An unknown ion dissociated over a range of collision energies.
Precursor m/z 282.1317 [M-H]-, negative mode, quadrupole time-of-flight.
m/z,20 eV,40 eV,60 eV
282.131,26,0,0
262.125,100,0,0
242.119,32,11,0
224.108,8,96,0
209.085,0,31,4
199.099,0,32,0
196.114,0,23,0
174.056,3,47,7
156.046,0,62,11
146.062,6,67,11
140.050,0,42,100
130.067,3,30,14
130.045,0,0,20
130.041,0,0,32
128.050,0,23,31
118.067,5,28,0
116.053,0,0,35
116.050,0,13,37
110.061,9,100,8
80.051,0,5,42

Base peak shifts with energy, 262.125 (C15H17FNO2-) first, then 140.050 (C10H6N-) at the top of the ramp.
{"fragments": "262.125 C15H17FNO2-, 242.119 C15H16NO2-, 224.108 C15H14NO-, 199.099 C13H13NO-, 174.056 C10H8NO2-, 156.046 C10H6NO-, 146.062 C9H8NO-, 140.050 C10H6N-", "formula": "C15H19F2NO2", "smiles": "c1ccc2c(c1)C(NC(=O)C(C)(C)CC(F)F)C(O)C2"}
